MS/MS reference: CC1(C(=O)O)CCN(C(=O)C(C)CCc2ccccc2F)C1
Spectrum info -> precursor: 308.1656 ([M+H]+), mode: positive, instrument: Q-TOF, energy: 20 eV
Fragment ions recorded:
mz           rel_int      annotation
84.0807      0.10         C5H10N+
109.0450     0.28         C7H6F+
112.0760     0.08         C6H10NO+
130.0866     0.94         C6H12NO2+
151.0922     0.31         C10H12F+
179.0875     0.09         C11H12FO+
262.1600     0.05         C16H21FNO+
308.1661     1.00         C17H23FNO3+
CCS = 166.6
